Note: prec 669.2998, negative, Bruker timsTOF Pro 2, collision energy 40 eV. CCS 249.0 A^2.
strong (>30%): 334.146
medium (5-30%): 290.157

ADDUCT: [2M-H]-
FORMULA: C18H22FNO4
